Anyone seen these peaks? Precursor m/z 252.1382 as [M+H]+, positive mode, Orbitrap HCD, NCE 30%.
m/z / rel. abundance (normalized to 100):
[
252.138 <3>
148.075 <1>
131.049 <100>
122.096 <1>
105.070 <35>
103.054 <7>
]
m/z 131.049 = C9H7O+. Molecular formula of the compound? C17H17NO. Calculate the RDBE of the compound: 10. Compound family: Cinnamic acid amides. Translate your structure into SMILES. O=C(C=Cc1ccccc1)NCCc1ccccc1. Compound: N-Phenethylcinnamamide.
